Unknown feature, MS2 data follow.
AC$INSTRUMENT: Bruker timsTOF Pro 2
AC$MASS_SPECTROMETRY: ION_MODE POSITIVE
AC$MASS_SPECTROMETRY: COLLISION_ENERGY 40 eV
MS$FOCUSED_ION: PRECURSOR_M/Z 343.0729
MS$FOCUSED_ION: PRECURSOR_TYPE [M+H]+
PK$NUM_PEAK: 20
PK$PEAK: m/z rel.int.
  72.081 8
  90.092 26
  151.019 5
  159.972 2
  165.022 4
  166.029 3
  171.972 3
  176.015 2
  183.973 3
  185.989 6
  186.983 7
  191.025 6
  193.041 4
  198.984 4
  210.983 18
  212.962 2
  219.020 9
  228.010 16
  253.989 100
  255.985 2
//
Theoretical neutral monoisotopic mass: 342.0650
Which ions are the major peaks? 253.989 C10H6Cl2N3O+, 228.010 C9H8Cl2N3+, 210.983 C9H5Cl2N2+, 90.092 C4H12NO+, 72.081 C4H10N+
Molecular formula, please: C14H16Cl2N4O2
Total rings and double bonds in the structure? 8
Substructures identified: alcohol, urea, benzene ring, pyrazole, aryl chloride
Annotated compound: 1-[1-(2,4-dichlorophenyl)-1H-pyrazol-3-yl]-3-(1-hydroxypropan-2-yl)-3-methylurea
Candidate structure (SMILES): c1cc(NC(=O)N(C)C(C)CO)nn1-c1ccc(Cl)cc1Cl
